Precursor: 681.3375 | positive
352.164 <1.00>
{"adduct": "[2M+Na]+", "neutral_mass": "329.1739", "formula": "C18H23N3O3", "instrument": "Bruker timsTOF Pro 2", "collision_energy": "60 eV", "ccs": "252.5"}
